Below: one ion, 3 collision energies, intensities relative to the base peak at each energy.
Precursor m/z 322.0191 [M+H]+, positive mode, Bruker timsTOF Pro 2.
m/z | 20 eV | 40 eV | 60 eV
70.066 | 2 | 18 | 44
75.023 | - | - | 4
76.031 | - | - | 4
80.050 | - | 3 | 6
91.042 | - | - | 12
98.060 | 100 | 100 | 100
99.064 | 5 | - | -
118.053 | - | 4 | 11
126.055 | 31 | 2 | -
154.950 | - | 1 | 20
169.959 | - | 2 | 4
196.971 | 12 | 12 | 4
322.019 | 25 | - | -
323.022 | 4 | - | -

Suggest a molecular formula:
C13H12BrN3O2
Name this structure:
4-[3-(2-bromophenyl)-1,2,4-oxadiazol-5-yl]-1-methylpyrrolidin-2-one
Structure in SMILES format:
CN1CC(c2nc(-c3ccccc3Br)no2)CC1=O
